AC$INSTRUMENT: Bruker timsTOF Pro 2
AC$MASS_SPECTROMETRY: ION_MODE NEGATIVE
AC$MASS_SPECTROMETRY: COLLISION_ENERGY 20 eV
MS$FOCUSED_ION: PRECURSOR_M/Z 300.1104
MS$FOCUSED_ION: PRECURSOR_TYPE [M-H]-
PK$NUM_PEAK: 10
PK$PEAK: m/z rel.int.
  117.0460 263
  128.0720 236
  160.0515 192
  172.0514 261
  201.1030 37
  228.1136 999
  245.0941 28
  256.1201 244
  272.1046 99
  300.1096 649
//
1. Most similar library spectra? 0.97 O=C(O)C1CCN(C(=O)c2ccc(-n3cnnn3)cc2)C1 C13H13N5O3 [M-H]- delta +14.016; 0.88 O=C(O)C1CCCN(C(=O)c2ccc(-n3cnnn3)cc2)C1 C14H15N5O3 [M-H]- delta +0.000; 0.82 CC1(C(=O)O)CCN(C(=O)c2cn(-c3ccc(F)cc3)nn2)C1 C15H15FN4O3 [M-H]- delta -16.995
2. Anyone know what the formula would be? C14H15N5O3
3. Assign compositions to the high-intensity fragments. 256.1201 C13H14N5O-, 128.0720 C6H10NO2-
4. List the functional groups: carboxylic acid; amide; benzene ring; pyrrolidine
5. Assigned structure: CC1(C(=O)O)CCN(C(=O)c2ccc(-n3cnnn3)cc2)C1
6. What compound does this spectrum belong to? 3-methyl-1-[4-(1H-1,2,3,4-tetrazol-1-yl)benzoyl]pyrrolidine-3-carboxylic acid
